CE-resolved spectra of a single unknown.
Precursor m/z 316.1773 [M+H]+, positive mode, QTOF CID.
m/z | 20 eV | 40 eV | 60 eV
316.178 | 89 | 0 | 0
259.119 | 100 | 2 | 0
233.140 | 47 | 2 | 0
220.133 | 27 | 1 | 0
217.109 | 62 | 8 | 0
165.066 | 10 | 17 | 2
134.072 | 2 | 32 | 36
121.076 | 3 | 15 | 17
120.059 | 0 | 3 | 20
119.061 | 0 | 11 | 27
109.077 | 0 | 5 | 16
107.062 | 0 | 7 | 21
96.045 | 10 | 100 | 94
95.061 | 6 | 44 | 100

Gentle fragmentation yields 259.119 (C13H15N4O2+) as the main ion, while stronger fragmentation makes 95.061 (C5H7N2+) the main ion.
Question: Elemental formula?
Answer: C16H21N5O2
Question: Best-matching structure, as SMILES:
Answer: Cc1cc(CNC2CC(=O)N(C3CC3)C2c2ccnn2C)on1
